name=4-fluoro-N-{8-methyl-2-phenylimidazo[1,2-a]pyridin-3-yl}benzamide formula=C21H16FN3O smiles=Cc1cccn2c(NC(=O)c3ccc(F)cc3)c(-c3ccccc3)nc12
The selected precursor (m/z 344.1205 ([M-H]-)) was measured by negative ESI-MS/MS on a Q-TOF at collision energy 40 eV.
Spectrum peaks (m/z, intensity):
strong (>30%): 248.0836 [C15H10N3O-] 344.1210 [C21H15FN3O-]
medium (5-30%): 95.0307 [C6H4F-] 221.0950 326.1099 [C21H13FN3-]
weak (<5%): 234.0658 [C14H8N3O-]
